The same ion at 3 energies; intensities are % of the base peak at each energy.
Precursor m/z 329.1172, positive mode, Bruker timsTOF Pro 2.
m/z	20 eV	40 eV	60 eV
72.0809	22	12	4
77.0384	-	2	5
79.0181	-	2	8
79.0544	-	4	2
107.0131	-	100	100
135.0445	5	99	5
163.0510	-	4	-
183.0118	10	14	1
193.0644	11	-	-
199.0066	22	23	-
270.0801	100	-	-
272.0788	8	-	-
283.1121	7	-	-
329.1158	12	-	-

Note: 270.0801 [C12H16NO4S+] is the top peak at low CE, replaced by 107.0131 [C6H3O2+] once the energy is high.
Adduct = [M+H]+
Fragments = 270.0801 C12H16NO4S+, 199.0066 C8H7O4S+, 193.0644 C6H13N2O3S+, 183.0118 C8H7O3S+, 135.0445 C8H7O2+, 107.0131 C6H3O2+, 72.0809 C4H10N+
Formula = C14H20N2O5S
Name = (2S)-2-(2,3-dihydro-1,4-benzodioxine-5-sulfonamido)-N,3-dimethylbutanamide
Smiles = CNC(=O)C(NS(=O)(=O)c1cccc2c1OCCO2)C(C)C
